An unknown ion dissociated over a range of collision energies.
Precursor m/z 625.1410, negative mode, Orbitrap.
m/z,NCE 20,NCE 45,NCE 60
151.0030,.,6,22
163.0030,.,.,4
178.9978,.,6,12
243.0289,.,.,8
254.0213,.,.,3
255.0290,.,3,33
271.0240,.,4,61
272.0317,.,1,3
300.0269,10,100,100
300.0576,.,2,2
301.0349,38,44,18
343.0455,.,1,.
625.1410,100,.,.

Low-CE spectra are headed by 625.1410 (C27H29O17-); high-CE spectra are headed by 300.0269 (C15H8O7-).
Precursor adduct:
[M-H]-
Give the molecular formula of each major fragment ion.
301.0349 C15H9O7-, 300.0269 C15H8O7-, 271.0240 C14H7O6-, 255.0290 C14H7O5-, 151.0030 C7H3O4-
Top-ranked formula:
C27H30O17
Best-matching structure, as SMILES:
O=c1c(OC2OC(COC3OC(CO)C(O)C(O)C3O)C(O)C(O)C2O)c(-c2ccc(O)c(O)c2)oc2cc(O)cc(O)c12
Compound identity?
Quercetin 3-gentiobioside
